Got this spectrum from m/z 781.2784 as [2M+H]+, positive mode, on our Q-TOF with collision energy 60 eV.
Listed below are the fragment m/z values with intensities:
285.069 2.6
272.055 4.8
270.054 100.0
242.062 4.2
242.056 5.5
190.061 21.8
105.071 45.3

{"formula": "C18H22N4O4S", "smiles": "Cc1ccccc1CNC(=O)Cn1cnc2c(c1=O)CCN(S(C)(=O)=O)C2", "name": "2-{7-methanesulfonyl-4-oxo-3H,4H,5H,6H,7H,8H-pyrido[3,4-d]pyrimidin-3-yl}-N-[(2-methylphenyl)methyl]acetamide"}
